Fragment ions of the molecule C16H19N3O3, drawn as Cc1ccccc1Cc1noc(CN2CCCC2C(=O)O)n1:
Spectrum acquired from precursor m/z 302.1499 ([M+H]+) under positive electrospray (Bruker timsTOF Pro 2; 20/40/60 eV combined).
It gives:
128.071  100
100.076  51
70.065  22
